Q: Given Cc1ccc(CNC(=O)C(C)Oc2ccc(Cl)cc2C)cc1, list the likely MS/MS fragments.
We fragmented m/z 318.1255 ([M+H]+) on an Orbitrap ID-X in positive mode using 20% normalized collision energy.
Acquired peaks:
{56.0493, 29} [C3H6N+]  {105.0695, 1000} [C8H9+]  {148.1116, 43} [C10H14N+]  {169.0414, 68} [C9H10ClO+]  {177.1146, 55} [C11H15NO+]  {198.0679, 25} [C10H13ClNO+]  {318.1254, 35} [C18H21ClNO2+]
